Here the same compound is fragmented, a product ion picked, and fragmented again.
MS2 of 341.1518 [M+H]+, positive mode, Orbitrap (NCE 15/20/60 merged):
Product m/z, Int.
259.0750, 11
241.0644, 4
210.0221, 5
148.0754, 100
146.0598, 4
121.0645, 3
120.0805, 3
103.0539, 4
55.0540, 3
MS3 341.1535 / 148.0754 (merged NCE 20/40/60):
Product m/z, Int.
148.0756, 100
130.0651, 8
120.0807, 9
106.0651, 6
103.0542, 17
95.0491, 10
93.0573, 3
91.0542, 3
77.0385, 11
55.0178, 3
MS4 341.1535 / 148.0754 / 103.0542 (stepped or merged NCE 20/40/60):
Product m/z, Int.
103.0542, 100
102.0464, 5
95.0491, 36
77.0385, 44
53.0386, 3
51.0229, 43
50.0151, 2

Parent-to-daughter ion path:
C16H25N2O4S+, minus C7H15NO3S gives C9H10NO+, minus CH3NO gives C8H7+
Formula: C16H24N2O4S
Smiles: c1cc(CCC(=O)O)cc(NS(=O)(=O)N(C)C2CCCCC2)c1
